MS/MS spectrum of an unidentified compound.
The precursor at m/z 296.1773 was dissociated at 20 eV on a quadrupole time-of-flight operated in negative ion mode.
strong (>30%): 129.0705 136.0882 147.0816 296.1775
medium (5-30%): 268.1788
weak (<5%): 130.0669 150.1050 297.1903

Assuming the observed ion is [M-H]-, M is 296.1773 + 1.0073 = 297.1846 Da.
16 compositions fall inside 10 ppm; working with C18H23N3O (+1.6 ppm; RDBE 9).
Which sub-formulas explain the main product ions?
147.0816 C10H11O-, loss of C8H11N3
136.0882 C7H10N3-, loss of C11H12O
130.0669 C9H8N-, loss of C9H14N2O
129.0705 C10H9-, loss of C8H13N3O
Substructures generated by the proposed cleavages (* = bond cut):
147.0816 *C1(c2ccccc2)CC(O)C1
136.0882 *Nc1ccnc(C(C)C)n1
129.0705 *C1CC(*)(c2ccccc2)C1
Which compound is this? (1s,3s)-3-phenyl-3-({[2-(propan-2-yl)pyrimidin-4-yl]amino}methyl)cyclobutan-1-ol, C18H23N3O, SMILES CC(C)c1nccc(NCC2(c3ccccc3)CC(O)C2)n1.
Other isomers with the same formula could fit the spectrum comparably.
